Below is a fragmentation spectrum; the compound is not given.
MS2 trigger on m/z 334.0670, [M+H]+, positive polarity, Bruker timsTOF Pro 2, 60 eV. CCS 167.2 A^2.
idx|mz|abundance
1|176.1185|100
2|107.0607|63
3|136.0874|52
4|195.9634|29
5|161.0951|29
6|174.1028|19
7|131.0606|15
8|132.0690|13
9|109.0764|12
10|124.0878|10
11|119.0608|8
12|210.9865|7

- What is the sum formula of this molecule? C14H16BrN5
- SMILES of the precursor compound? Cc1cc(C)nc(N2CCCC2c2ncc(Br)cn2)n1
